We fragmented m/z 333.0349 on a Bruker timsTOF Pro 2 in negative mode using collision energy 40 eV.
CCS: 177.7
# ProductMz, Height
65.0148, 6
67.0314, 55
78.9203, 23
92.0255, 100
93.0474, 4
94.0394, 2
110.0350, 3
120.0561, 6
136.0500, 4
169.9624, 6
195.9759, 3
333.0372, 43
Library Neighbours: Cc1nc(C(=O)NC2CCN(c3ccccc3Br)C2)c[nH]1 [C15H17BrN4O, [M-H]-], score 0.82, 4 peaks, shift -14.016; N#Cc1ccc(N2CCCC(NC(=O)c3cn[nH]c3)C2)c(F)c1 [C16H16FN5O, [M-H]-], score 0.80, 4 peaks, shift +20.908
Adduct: [M-H]-
Neutral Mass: 334.0429
Formula: C14H15BrN4O
Smiles: O=C(NC1CCN(c2ccccc2Br)C1)c1cn[nH]c1
